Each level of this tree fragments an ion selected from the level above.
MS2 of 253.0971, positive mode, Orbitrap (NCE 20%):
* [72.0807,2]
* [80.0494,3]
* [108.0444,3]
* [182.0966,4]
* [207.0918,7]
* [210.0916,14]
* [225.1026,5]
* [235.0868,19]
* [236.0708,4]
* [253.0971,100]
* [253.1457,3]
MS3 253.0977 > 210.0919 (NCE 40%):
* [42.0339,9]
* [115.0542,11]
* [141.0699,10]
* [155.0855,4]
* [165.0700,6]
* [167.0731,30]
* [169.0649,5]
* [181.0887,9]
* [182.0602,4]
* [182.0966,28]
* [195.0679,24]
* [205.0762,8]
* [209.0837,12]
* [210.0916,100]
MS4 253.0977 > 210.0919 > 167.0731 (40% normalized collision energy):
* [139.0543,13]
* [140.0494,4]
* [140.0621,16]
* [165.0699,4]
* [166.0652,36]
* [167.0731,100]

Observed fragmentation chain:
C15H13N2O2+ -(CHNO)-> C14H12NO+ -(C2H3O)-> C12H9N+
ADDUCT: [M+H]+
FORMULA: C15H12N2O2
SMILES: c1ccc(C=C2C(=O)NC(=O)c3ccccc32)n1C
